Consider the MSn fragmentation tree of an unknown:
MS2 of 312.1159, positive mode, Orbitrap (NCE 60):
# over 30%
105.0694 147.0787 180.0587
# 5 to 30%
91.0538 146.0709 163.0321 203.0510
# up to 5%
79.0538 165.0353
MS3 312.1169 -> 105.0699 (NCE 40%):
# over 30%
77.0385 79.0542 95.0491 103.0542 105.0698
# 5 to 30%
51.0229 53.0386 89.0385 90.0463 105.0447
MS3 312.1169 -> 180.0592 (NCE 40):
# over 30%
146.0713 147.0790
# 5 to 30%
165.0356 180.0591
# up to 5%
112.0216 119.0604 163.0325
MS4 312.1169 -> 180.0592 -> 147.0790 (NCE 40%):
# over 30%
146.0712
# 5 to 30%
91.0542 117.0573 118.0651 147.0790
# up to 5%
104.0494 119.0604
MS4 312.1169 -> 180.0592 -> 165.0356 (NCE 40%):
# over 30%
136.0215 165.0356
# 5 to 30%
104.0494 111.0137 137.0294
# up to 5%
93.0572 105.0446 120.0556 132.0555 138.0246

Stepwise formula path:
C17H18N3OS+ -(C9H9N3OS)-> C8H9+
C17H18N3OS+ -(C9H8O)-> C8H10N3S+ -(HS)-> C8H9N3+
C17H18N3OS+ -(C9H8O)-> C8H10N3S+ -(CH3)-> C7H7N3S+
Identify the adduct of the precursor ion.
[M+H]+
What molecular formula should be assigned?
C17H17N3OS
Structure, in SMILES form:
c1c(-c2ccn[nH]2)sc(C)c1NC(=O)CCc1ccccc1
What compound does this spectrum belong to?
N-[2-METHYL-5-(1H-PYRAZOL-5-YL)THIOPHEN-3-YL]-3-PHENYLPROPANAMIDE
